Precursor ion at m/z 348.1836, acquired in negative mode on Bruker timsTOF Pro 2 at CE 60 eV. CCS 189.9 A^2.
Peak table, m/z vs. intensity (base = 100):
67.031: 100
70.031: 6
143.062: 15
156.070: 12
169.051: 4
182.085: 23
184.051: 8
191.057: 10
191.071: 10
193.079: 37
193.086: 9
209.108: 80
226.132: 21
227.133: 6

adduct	[M-H]-
formula	C20H23N5O
smiles	O=C(CCn1ccnc1)N1CCCCC1c1nc(-c2ccccc2)c[nH]1
name	3-(1H-imidazol-1-yl)-1-[2-(4-phenyl-1H-imidazol-2-yl)piperidin-1-yl]propan-1-one
